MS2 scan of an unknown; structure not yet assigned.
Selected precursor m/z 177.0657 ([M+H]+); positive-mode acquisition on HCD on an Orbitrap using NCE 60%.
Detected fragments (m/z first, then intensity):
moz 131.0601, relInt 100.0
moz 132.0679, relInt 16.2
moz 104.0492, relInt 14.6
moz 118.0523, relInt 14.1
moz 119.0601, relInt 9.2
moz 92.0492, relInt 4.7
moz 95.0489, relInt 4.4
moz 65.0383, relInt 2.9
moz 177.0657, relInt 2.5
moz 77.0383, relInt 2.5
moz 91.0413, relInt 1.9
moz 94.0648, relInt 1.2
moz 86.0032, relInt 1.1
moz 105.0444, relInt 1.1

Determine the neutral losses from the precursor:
CH2O2 (formic acid (or H2O + CO)) to 131.0601
Formula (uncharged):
C9H8N2O2
Proposed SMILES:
O=C(O)Cn1cnc2ccccc21
